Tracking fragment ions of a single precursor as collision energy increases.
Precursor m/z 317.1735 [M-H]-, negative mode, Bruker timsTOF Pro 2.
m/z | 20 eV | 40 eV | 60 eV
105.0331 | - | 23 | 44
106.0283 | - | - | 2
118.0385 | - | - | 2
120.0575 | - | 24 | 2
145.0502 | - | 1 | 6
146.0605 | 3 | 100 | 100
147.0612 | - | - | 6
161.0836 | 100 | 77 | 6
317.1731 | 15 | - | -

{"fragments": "161.0836 C8H9N4-; 120.0575 C6H6N3-", "formula": "C15H22N6O2", "smiles": "c1nc2c(cc1NC(=O)NCCN1CCOCC1)c(C)nn2C"}
